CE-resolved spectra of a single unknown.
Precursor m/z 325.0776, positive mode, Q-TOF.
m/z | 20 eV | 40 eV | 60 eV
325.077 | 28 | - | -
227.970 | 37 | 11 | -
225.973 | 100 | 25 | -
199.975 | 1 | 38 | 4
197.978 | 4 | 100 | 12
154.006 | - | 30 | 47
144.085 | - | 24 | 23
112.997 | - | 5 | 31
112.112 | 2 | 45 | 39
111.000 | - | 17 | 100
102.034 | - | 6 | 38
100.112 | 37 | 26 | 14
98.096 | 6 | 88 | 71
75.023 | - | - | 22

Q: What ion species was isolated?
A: [M+H]+
Q: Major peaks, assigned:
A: 225.973 C9H5ClNO2S+; 197.978 C8H5ClNOS+; 154.006 C7H5ClNO+; 144.085 C7H14NS+; 112.112 C7H14N+; 102.034 C7H4N+; 100.112 C6H14N+; 98.096 C6H12N+
Q: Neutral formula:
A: C15H17ClN2O2S
Q: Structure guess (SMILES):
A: CC1CCCN(C(=O)CSc2nc3cc(Cl)ccc3o2)C1
